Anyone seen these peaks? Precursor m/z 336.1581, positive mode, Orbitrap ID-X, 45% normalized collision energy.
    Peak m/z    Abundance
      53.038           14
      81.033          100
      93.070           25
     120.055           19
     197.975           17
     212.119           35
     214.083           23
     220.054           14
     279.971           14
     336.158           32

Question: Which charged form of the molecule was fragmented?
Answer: [M+Na]+
Question: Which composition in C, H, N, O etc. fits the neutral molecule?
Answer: C19H23NO3
Question: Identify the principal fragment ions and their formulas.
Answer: 93.070 C7H9+, 81.033 C5H5O+, 53.038 C4H5+
Question: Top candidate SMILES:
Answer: CCN(CC)C(=O)c1ccccc1OCCOc1ccccc1
Question: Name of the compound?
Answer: N,N-diethyl-2-(2-phenoxyethoxy)benzamide
